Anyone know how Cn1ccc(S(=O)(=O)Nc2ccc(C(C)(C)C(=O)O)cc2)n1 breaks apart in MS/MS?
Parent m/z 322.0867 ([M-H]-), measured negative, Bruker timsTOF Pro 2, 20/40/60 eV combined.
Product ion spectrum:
- 81.0451 <37>
- 145.0077 <100>
- 236.0489 <7>
- 322.0869 <18>
Collision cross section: 187.4
